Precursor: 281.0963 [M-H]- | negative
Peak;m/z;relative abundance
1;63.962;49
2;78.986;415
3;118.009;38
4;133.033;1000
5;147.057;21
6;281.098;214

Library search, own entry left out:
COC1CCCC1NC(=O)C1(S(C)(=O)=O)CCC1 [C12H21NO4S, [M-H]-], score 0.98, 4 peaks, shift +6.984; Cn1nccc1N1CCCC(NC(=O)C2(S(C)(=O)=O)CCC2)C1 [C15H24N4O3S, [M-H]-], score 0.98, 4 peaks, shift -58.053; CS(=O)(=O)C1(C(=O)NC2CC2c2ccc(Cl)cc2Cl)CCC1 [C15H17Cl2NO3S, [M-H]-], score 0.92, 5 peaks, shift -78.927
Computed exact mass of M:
282.1038
What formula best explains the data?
C13H18N2O3S
Fragment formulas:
133.033 C5H9O2S-; 118.009 C4H6O2S-; 78.986 CH3O2S-; 63.962 O2S-
functional_groups:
amide, sulfone, pyridine
Structure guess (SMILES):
CC(NC(=O)C1(S(C)(=O)=O)CCC1)c1cccnc1
Which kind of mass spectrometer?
Bruker timsTOF Pro 2
Collision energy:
20/40/60 eV combined
Collision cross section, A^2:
163.6
